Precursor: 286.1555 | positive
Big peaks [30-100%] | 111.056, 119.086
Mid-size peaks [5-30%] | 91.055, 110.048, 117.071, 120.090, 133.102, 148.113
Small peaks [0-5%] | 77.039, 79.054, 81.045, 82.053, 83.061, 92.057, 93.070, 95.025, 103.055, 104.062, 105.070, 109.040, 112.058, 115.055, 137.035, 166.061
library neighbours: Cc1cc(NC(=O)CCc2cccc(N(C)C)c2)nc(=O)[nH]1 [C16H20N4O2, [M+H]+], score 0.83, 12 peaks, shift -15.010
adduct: [M+H]+
formula: C16H19N3O2
precursor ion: C16H20N3O2+
fragments: 148.113 C10H14N+; 133.102 C10H13+; 119.086 C9H11+; 117.071 C9H9+; 111.056 C5H7N2O+; 110.048 C5H6N2O+; 104.062 C8H8+; 91.055 C7H7+
smiles: COc1nccc(C(=O)N(C)Cc2cc(C)ccc2C)n1
instrument: Bruker timsTOF Pro 2
collision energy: 40 eV
ccs: 163.9
